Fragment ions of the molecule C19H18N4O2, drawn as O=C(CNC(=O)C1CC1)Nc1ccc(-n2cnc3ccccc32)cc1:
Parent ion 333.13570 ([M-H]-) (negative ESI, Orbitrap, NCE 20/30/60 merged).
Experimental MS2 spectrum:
large, over 30%: 208.08751 [C13H10N3-],333.13525 [C19H17N4O2-]
medium, 5 to 30%: 124.03991 [C6H6NO2-],181.07662,207.07972 [C13H9N3-]
small, up to 5%: 117.04543 [C7H5N2-],157.05147
